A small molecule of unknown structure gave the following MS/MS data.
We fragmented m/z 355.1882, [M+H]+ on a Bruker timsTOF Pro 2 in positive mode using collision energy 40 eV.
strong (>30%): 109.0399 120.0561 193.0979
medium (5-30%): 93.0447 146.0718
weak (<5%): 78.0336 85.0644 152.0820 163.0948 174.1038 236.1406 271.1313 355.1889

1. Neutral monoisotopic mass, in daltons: 354.1804
2. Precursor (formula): C18H23N6O2+
3. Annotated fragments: 271.1313 C13H15N6O+; 193.0979 C10H13N2O2+; 146.0718 C8H8N3+; 120.0561 C6H6N3+; 109.0399 C5H5N2O+; 93.0447 C5H5N2+
4. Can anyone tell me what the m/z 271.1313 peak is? C13H15N6O+
5. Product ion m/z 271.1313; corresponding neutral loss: C5H8O
6. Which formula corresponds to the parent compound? C18H22N6O2
7. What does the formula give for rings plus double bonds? 11
8. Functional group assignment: amide; pyridine; pyrazole
9. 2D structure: Cc1c(C(=O)NC(C)c2nnc3ccccn23)cnn1C1CCOCC1
